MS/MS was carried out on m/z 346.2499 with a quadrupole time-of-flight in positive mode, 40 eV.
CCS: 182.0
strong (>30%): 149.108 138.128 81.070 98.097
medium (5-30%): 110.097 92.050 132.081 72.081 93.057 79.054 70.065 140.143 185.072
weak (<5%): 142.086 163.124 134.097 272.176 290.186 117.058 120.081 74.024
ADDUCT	[M+H]+
FORMULA	C20H31N3O2
GROUPS	tertiary amine; carbamate; pyridine
SMILES	CC(C)(C)OC(=O)NC1CCC(CN(Cc2ccccn2)C2CC2)C1
